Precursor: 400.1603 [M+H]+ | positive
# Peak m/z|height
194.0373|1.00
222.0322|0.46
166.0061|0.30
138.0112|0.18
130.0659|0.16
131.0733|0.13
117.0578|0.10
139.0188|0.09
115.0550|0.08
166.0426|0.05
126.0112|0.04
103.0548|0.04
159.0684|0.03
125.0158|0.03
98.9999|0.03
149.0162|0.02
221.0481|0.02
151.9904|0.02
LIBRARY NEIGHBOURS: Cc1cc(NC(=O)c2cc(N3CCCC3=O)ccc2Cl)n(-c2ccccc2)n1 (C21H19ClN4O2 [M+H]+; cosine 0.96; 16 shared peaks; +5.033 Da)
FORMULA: C19H24ClF2N3O2
FRAGMENTS: 222.0322 C11H9ClNO2+, 131.0733 C9H9N+, 117.0578 C8H7N+
RDBE: 8
SMILES: CCC1CN(C(=O)c2cc(N3CCCC3=O)ccc2Cl)CCN1CC(F)F
INSTRUMENT: Bruker timsTOF Pro 2
COLLISION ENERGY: 60 eV
CCS: 189.1
